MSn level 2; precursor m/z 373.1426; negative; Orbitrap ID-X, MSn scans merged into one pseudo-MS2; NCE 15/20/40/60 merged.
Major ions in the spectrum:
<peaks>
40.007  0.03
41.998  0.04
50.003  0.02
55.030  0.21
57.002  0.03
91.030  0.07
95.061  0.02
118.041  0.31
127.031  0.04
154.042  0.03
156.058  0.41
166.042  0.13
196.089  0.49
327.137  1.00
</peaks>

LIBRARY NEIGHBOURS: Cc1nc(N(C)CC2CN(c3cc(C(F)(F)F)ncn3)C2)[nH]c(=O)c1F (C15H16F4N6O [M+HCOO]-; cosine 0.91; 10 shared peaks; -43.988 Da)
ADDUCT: [M+HCOO]-
FORMULA: C16H17FN6O
FRAGMENTS: 327.137 C16H16FN6O-; 196.089 C9H11FN3O-; 156.058 C6H7FN3O-
DIAGNOSTIC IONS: 41.998 = cyanate
RDBE: 11
GROUPS: nitrile, pyridine, pyrimidine, aryl fluoride
SMILES: Cc1nc(N(C)CC2CN(c3ccc(C#N)cn3)C2)[nH]c(=O)c1F
